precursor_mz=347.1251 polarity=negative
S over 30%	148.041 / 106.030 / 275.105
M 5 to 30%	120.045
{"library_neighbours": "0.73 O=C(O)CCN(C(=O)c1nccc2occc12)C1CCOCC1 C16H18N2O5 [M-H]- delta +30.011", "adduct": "[M-H]-", "candidate_formulas": "C17H20N2O6 (+0.7 ppm), C10H26ClFN6S2 (-2.6 ppm), C15H25FN2O2S2 (-5.1 ppm), C12H26FO8P (-7.3 ppm); 84 CHNOPSFCl formulas within 10 ppm", "formula": "C17H20N2O6", "fragments": "275.105 C14H15N2O4-; 148.041 C8H6NO2-; 120.045 C7H6NO-; 106.030 C6H4NO-", "name": "3-[N-(oxan-4-yl)-1-(3-oxo-3,4-dihydro-2H-1,4-benzoxazin-7-yl)formamido]propanoic acid", "smiles": "C1COCCC1N(CCC(=O)O)C(=O)c1ccc2c(c1)OCC(=O)N2", "instrument": "Bruker timsTOF Pro 2", "collision_energy": "40 eV", "ccs": "186.1"}
